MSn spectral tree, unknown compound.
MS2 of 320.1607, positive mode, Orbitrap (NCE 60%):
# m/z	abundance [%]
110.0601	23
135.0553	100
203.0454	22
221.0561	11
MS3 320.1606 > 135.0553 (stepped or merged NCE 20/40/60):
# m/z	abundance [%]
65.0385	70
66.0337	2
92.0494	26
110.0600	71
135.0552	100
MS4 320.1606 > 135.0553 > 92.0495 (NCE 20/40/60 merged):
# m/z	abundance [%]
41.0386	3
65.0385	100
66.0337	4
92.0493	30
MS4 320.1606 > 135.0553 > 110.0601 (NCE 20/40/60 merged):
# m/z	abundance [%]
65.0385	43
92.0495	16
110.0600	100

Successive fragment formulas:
C16H22N3O4+ -(C9H15NO3)-> C7H7N2O+ -(CHNO)-> C6H6N+
Name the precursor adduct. [M+H]+
What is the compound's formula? C16H21N3O4
Best-matching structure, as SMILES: Cc1ccn2c(=O)c(C(=O)NCCCOC(C)C)c(O)nc2c1
